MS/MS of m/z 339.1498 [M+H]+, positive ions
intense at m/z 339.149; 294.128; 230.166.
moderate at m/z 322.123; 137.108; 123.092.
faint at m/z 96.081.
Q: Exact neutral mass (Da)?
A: 338.1413
Q: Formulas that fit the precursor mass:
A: C15H22N4O3S (+3.7 ppm), C17H20F2N2O3 (-5.0 ppm), C12H20F2N4O5 (+6.9 ppm), C12H23F5N2OS (-7.7 ppm); 51 CHNOPSFCl formulas within 10 ppm
Q: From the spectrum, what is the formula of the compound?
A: C15H22N4O3S
Q: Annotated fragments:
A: 294.128 C14H20N3O2S+, 137.108 C8H13N2+, 123.092 C7H11N2+
Q: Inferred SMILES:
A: C1C2CCCN(S(=O)(=O)c3c4c(nn3C)CCCC4)C12C(N)=O
Q: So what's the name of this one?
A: rac-(1R,6S)-2-[(2-methyl-4,5,6,7-tetrahydro-2H-indazol-3-yl)sulfonyl]-2-azabicyclo[4.1.0]heptane-1-carboxamide
Q: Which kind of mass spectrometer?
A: Bruker timsTOF Pro 2
Q: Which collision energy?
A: 20 eV
